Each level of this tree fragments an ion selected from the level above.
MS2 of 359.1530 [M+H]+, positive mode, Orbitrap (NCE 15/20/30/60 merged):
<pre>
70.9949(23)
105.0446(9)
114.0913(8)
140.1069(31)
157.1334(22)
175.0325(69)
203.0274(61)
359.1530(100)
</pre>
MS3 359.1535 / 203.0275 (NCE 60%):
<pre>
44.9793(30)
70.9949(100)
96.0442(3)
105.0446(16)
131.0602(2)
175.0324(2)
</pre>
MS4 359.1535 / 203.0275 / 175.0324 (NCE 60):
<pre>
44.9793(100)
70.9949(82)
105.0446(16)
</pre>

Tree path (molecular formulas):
C18H23N4O2S+, minus C8H16N2O gives C10H7N2OS+, minus CO gives C9H7N2S+
FORMULA: C18H22N4O2S
SMILES: O=C(Cc1csc(-c2ccccn2)n1)NCC1CN2CCCC2CO1
